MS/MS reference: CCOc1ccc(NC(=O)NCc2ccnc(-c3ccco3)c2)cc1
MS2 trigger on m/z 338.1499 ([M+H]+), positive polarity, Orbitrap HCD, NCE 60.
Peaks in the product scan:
strong (>30%): 201.0660
medium (5-30%): 173.0711 117.0572 159.0679 130.0652 146.0601 131.0729
weak (<5%): 175.0868 109.0522 118.0650 172.0633
